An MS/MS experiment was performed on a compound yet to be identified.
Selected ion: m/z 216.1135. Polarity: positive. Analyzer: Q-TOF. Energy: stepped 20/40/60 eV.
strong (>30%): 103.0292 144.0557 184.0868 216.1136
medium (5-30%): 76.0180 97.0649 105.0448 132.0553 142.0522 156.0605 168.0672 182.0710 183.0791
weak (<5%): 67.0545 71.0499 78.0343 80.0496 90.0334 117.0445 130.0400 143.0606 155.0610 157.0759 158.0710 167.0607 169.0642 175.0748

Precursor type [M+H-CH3OH]+; M(neutral) = 216.1135 + 31.0189 = 247.1324 Da.
6 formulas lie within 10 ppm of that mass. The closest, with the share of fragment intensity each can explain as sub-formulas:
C13H17N3O2 +1.5 ppm, 96%
C10H18FN3O3 -3.2 ppm, 13%
C8H17F4N3O +6.7 ppm, 34%
C13H17N3O2 accounts for m/z 184.0868 as C11H10N3+, something the runner-up C8H17F4N3O cannot do.
The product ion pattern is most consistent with C13H17N3O2 (mass error +1.5 ppm, RDBE 7).
Annotated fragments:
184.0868 C11H10N3+, loss of methanol (CH4O)
183.0791 C11H9N3+, loss of CH5O
168.0672 C11H8N2+, loss of CH6NO
144.0557 C8H6N3+, loss of C4H8O
132.0553 C7H6N3+, loss of C5H8O
105.0448 C6H5N2+, loss of C6H9NO
103.0292 C6H3N2+, loss of C6H11NO
97.0649 C6H9O+, loss of C6H5N3
76.0180 C5H2N+, loss of C7H12N2O
Proposed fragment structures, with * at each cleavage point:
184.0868 *CC1CC(*)CN1c1ncccc1C#N
183.0791 *CC1CC(*)CN1c1ncccc1C#N
132.0553 *CN(*)c1ncccc1C#N
105.0448 *c1ncccc1C#N
Candidate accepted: COCC1CC(OC)CN1c1ncccc1C#N, C13H17N3O2.
